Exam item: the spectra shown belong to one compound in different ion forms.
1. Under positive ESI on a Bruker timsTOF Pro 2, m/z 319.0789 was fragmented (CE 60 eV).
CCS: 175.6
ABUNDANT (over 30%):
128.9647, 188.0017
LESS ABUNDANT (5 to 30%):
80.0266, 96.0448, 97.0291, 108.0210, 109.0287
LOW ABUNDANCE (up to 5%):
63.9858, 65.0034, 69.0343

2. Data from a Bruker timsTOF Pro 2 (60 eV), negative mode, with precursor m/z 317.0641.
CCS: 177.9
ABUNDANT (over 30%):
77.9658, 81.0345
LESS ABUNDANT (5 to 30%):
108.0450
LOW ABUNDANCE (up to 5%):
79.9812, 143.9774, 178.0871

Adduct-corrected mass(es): 318.0716 from 319.0789 as [M+H]+; 318.0714 from 317.0641 as [M-H]-.
Formula: C12H18N2O4S2
Fragments: from the [M+H]+ precursor, 188.0017 C6H6NO4S+; 128.9647 C4HO3S+; 109.0287 C6H5O2+; 108.0210 C6H4O2+; 80.0266 C5H4O+
Smiles: C1C(CC)SCCN1C(=O)c1cc(S(N)(=O)=O)oc1C
